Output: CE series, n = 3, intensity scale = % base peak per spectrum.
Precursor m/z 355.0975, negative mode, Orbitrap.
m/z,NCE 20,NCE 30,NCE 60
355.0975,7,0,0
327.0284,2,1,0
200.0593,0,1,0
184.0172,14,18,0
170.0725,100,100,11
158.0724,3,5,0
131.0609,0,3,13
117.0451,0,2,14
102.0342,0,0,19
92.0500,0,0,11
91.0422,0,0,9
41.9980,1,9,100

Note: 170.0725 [C10H8N3-] is the top peak at low CE, replaced by 41.9980 [CNO-] once the energy is high.
1. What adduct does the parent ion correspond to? [M-H]-
2. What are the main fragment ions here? 184.0172 C8H7ClNO2-; 170.0725 C10H8N3-; 102.0342 C7H4N-; 41.9980 CNO-
3. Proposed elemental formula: C18H17ClN4O2
4. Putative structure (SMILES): COc1cc(Cl)cc(C(=O)NCCc2cnn(-c3ccccc3)n2)c1
